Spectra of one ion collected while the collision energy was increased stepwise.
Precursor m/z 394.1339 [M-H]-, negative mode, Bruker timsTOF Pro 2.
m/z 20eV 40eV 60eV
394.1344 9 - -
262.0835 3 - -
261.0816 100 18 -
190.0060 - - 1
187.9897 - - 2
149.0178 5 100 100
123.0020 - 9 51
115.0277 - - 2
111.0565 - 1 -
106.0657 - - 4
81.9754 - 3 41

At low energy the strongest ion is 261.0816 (C12H13N4OS-), but at high energy 149.0178 (C7H5N2S-) outgrows it.
FRAGMENTS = 261.0816 C12H13N4OS-, 149.0178 C7H5N2S-
FORMULA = C20H21N5O2S
SMILES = Cc1cccc(NC(=O)N2CCN(C(=O)c3cnc4snc(C)c4c3)CC2)c1
